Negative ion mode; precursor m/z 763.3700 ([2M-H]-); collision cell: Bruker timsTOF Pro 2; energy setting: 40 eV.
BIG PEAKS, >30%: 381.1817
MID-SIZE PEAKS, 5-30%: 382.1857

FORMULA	C22H26N2O4
